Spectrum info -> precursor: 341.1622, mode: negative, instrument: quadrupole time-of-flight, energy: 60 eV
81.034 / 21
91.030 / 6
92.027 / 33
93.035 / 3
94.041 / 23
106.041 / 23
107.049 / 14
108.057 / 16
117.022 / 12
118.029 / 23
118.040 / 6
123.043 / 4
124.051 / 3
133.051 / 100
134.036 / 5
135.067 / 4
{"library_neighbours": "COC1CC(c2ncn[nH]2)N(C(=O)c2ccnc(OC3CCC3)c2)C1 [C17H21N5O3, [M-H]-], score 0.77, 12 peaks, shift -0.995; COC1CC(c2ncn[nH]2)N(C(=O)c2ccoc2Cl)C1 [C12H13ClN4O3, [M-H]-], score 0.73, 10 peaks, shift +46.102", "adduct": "[M-H]-", "candidate_formulas": "C18H22N4O3 (+0.8 ppm), C14H26F3N2O2P (+3.1 ppm), C15H28F2O4S (+5.4 ppm); 49 CHNOPSFCl formulas within 10 ppm", "formula": "C18H22N4O3", "fragments": "133.051 C6H5N4-, 118.029 C7H4NO-, 108.057 C5H6N3-, 107.049 C7H7O-, 106.041 C5H4N3-, 94.041 C4H4N3-, 92.027 C4H2N3-, 81.034 C5H5O-", "rdbe": "10", "smiles": "COC1CC(c2ncn[nH]2)N(C(=O)c2ccc(OCC3CC3)cc2)C1", "name": "5-[(2S,4R)-1-[4-(cyclopropylmethoxy)benzoyl]-4-methoxypyrrolidin-2-yl]-1H-1,2,4-triazole"}
